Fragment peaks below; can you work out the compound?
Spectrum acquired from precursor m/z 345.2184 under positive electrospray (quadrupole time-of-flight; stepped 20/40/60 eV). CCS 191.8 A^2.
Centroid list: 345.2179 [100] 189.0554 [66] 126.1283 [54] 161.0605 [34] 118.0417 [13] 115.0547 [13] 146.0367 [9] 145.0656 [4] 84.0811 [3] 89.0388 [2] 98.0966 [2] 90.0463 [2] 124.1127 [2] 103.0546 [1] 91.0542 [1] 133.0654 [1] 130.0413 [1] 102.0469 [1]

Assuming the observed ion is [M+H]+, M is 345.2184 - 1.0073 = 344.2111 Da.
26 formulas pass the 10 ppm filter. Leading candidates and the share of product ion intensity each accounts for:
C13H28N8OS +1.3 ppm, 87%
C11H30FN6O3P +3.0 ppm, 47%
C20H28N2O3 +3.3 ppm, 99%
C18H30F2N2S +3.9 ppm, 64%
C10H26F2N8O3 +4.4 ppm, 60%
C20H28N2O3 was retained as the molecular formula: +3.3 ppm, RDBE 8, best fragment agreement.
The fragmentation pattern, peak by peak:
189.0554 C11H9O3+, loss of C9H20N2
161.0605 C10H9O2+, loss of C10H20N2O
126.1283 C8H16N+, loss of C12H13NO3
118.0417 C8H6O+, loss of C12H23N2O2
115.0547 C9H7+, loss of C11H22N2O3
Substructure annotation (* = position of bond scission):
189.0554 *C(=O)C1=Cc2cccc(OC)c2OC1
161.0605 *C1=Cc2cccc(OC)c2OC1
126.1283 *C1CCN(CCC)CC1
The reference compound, CCCN1CCC(N(C)C(=O)C2=Cc3cccc(OC)c3OC2)CC1, has the formula C20H28N2O3.
